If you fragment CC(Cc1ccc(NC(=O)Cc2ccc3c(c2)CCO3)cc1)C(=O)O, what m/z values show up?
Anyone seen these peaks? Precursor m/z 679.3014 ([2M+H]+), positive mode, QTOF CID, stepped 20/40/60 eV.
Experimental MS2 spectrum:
mz,intensity,formula
106.0659,9,C7H8N+
133.0651,7,C9H9O+
134.0967,5,C9H12N+
266.1179,30,C17H16NO2+
294.1503,6,C19H20NO2+
322.1444,12,C20H20NO3+
340.1547,100,C20H22NO4+
CCS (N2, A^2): 266.5
